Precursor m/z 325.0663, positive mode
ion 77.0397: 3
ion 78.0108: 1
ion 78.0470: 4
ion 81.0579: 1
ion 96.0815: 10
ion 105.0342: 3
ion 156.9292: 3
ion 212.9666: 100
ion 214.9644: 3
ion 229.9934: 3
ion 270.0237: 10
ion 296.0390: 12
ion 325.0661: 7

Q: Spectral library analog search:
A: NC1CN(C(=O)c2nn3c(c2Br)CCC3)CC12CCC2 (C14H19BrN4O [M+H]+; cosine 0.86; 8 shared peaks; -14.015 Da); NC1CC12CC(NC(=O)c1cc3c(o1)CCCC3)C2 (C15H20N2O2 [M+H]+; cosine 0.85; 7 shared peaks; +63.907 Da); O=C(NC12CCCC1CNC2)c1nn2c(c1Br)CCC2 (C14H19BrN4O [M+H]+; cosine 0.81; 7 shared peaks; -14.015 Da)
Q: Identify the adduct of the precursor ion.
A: [M+H]+
Q: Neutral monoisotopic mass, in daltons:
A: 324.0586
Q: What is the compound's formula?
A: C13H17BrN4O
Q: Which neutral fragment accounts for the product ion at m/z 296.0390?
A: CH3N
Q: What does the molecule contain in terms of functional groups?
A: amide, primary amine, pyrazole, aryl bromide
Q: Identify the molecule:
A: N-{1-aminospiro[2.3]hexan-5-yl}-3-bromo-4H,5H,6H-pyrrolo[1,2-b]pyrazole-2-carboxamide
Q: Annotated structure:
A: NC1CC12CC(NC(=O)c1nn3c(c1Br)CCC3)C2
Q: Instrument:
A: Bruker timsTOF Pro 2
Q: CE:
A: 20/40/60 eV combined
Q: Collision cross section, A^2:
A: 168.2
